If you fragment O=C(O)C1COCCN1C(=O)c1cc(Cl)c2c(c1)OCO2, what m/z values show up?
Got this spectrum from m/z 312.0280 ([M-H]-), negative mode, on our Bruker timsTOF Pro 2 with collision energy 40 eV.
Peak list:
(124.9800,100)[C6H2ClO-]  (154.9906,73)[C7H4ClO2-]  (198.9806,30)  (89.0037,6)[C6HO-]
